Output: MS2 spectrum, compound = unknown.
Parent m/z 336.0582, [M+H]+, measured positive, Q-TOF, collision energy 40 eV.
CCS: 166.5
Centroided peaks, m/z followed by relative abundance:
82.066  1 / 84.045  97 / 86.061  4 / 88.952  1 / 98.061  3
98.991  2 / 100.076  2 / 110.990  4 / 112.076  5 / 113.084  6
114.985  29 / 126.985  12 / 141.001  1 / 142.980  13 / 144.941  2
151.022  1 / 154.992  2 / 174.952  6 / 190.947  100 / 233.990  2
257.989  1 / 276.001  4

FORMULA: C12H17NO6S2
SMILES: COCCC1COCCN1S(=O)(=O)c1cc(C(=O)O)cs1
NAME: 5-{[3-(2-methoxyethyl)morpholin-4-yl]sulfonyl}thiophene-3-carboxylic acid
